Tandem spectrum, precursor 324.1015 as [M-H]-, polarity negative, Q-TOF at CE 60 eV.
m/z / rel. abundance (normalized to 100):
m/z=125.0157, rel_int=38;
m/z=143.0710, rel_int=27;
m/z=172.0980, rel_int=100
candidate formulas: C11H17F2N3O6 (+0.7 ppm), C16H20ClNO4 (+2.1 ppm), C8H18F3N3O7 (-2.8 ppm), C17H15N3O4 (+7.8 ppm); 54 CHNOPSFCl formulas within 10 ppm
formula: C16H20ClNO4
fragments: 172.0980 C8H14NO3-, 143.0710 C7H11O3-, 125.0157 C7H6Cl-
smiles: c1(CC(=O)NCC(C(=O)O)C2CCOCC2)ccccc1Cl
